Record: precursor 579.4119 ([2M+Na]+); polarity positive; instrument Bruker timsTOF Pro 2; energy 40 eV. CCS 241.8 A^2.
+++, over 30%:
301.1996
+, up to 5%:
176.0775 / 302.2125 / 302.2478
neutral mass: 278.2107
formula: C15H26N4O
fragments: 301.1996 C15H26N4NaO+
smiles: CC(C)N1CCCCC1C(=O)NCCc1nccn1C
